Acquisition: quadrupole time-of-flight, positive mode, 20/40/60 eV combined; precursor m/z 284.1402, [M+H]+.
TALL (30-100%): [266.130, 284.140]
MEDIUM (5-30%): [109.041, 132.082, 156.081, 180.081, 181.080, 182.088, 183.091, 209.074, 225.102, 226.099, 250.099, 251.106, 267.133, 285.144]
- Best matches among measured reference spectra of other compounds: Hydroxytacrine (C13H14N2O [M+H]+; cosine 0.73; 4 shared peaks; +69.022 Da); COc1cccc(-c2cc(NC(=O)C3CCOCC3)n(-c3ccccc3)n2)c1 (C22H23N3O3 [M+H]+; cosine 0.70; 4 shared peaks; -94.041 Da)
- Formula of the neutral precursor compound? C16H17N3O2
- Elucidated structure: COc1cc(C(=O)N2c3ccccc3CC2(C)C)ncn1
- Name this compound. 1-(6-methoxypyrimidine-4-carbonyl)-2,2-dimethyl-2,3-dihydro-1H-indole
